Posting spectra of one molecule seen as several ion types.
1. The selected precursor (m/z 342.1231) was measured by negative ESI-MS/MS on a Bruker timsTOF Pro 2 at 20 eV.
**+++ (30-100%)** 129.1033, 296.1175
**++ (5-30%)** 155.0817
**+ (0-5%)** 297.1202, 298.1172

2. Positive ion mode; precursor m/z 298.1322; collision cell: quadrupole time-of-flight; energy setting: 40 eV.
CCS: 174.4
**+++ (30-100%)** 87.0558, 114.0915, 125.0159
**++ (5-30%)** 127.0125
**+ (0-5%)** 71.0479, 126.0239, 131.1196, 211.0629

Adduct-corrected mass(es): 297.1249 from 342.1231 as [M+HCOO]-, 297.1249 from 298.1322 as [M+H]+.
Elemental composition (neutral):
C14H20ClN3O2
Which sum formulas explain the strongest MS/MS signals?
from the [M+HCOO]- precursor, 296.1175 C14H19ClN3O2-, 155.0817 C7H11N2O2-, 129.1033 C6H13N2O-
Identify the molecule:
N-[2-({[(4-chlorophenyl)methyl]carbamoyl}amino)ethyl]-2-methylpropanamide
Best-matching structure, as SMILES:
CC(C)C(=O)NCCNC(=O)NCc1ccc(Cl)cc1
